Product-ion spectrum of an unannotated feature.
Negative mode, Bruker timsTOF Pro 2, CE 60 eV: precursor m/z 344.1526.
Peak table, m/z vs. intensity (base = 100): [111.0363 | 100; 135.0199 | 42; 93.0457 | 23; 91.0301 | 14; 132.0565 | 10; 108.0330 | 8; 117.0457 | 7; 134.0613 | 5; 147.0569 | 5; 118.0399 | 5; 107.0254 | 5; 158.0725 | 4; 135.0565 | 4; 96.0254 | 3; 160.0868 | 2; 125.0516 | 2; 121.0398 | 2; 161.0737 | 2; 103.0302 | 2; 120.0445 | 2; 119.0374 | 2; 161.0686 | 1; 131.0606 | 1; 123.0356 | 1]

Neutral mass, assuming [M-H]-: 344.1526 + 1.0073 = 345.1599 Da.
46 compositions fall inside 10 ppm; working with C17H20FN5O2 (-0.7 ppm; RDBE 10).
Fragment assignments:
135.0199 C6H3N2O2-, loss of C11H16FN3
132.0565 C7H6N3-, loss of C10H13FN2O2
111.0363 C5H4FN2-, loss of C12H15N3O2
93.0457 C5H5N2-, loss of C12H14FN3O2
91.0301 C5H3N2-, loss of C12H16FN3O2
Structural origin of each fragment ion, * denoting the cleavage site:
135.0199 *Oc1ccc(NC(*)=O)cn1
111.0363 *N(*)c1ncccc1F
93.0457 *Nc1ccc(*)nc1
91.0301 *Nc1ccc(*)nc1
Top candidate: N-(6-ethoxypyridin-3-yl)-4-(3-fluoropyridin-2-yl)piperazine-1-carboxamide, C17H20FN5O2, SMILES CCOc1ccc(NC(=O)N2CCN(c3ncccc3F)CC2)cn1
